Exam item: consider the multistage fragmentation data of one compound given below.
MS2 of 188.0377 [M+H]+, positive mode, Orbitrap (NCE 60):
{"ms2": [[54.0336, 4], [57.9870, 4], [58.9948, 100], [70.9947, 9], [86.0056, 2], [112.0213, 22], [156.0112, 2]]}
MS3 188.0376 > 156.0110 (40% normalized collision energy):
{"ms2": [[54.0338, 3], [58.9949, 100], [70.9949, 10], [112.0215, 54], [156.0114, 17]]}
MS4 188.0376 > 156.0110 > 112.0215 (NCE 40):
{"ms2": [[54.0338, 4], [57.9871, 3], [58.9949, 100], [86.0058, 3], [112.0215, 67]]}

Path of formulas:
C7H10NO3S+ -(CH4O)-> C6H6NO2S+ -(CO2)-> C5H6NS+
- So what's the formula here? C7H9NO3S
- Molecular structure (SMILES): COC(C)c1ncc(C(=O)O)s1
